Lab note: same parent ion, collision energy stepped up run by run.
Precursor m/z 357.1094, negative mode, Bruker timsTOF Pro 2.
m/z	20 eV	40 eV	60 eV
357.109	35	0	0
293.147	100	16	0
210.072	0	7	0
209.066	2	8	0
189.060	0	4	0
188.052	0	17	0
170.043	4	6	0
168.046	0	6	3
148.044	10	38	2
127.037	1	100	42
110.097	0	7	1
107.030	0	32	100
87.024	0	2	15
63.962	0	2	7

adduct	[M-H]-
formula	C16H20F2N2O3S
smiles	C1CCCC1NS(=O)(=O)C1CN(C(=O)c2ccc(C(F)F)cc2)C1
